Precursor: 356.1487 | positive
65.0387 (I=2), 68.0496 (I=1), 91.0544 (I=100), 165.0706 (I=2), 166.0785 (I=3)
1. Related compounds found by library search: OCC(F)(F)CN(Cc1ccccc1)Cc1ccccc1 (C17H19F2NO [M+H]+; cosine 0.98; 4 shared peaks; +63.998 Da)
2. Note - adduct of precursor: [M+H]+
3. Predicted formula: C20H21NO5
4. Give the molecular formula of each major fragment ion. 91.0544 C7H7+
5. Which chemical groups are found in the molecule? ester, alcohol, carbamate, benzene ring, pyrrolidine
6. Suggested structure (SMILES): c1cccc(COC(=O)C2CC(O)CN2C(=O)OCc2ccccc2)c1
7. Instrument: Orbitrap ID-X
8. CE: 60% (normalized)
